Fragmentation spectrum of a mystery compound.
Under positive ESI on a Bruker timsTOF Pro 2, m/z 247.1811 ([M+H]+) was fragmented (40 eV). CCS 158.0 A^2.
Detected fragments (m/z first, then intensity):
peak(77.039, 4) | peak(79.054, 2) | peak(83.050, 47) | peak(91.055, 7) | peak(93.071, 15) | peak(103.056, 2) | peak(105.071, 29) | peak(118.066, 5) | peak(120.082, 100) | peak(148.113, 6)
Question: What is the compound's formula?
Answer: C15H22N2O
Question: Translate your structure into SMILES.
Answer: CC1CC1C(=O)NCc1ccccc1CN(C)C
